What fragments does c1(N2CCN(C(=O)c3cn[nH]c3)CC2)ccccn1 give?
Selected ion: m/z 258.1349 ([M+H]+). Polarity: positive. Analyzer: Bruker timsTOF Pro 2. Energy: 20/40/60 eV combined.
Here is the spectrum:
+++ (> 30 %):
95.025 / 121.077 / 164.119 / 258.136
++ (5–30 %):
78.035
+ (≤ 5 %):
94.067 / 138.067 / 147.093
